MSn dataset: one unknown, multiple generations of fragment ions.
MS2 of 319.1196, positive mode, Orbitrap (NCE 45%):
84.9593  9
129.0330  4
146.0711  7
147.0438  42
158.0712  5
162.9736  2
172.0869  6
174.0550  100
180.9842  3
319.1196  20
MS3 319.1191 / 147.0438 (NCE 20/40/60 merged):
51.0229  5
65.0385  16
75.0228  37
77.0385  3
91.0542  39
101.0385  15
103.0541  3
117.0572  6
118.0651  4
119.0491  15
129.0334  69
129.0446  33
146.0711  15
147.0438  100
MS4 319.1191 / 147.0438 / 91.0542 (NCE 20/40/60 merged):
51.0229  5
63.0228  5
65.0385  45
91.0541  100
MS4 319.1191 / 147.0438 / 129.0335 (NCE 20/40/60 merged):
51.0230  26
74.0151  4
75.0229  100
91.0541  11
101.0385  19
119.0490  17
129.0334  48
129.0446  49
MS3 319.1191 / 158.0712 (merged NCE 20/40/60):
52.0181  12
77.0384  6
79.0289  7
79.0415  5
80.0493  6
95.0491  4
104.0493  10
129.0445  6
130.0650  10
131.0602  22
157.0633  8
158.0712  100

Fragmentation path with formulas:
C18H15N4O2+, minus C9H7NO2 gives C9H8N3+
1. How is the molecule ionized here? [M+H]+
2. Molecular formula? C18H14N4O2
3. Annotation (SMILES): O=C1c2ccccc2C(=O)N1CCn1ccc(-c2cccnc2)n1
